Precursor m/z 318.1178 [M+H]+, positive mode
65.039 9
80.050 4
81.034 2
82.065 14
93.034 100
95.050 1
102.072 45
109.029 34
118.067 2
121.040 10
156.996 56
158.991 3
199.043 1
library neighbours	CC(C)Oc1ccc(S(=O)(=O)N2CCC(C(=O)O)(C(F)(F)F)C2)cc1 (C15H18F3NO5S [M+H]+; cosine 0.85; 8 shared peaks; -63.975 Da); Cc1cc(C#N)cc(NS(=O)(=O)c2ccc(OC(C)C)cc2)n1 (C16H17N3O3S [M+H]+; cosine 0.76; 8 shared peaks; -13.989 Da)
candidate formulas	C14H20FNO4S (+2.6 ppm), C11H25Cl2N3OS (+3.1 ppm), C13H23Cl2F2NO (-6.2 ppm); 46 CHNOPSFCl formulas within 10 ppm
formula	C14H20FNO4S
fragments	156.996 C6H5O3S+; 102.072 C5H9FN+; 93.034 C6H5O+
smiles	CC(C)Oc1ccc(S(=O)(=O)N2CC(F)CC2CO)cc1
name	[(2S,4S)-4-fluoro-1-[4-(propan-2-yloxy)benzenesulfonyl]pyrrolidin-2-yl]methanol
instrument	Bruker timsTOF Pro 2
collision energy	40 eV
ccs	170.7
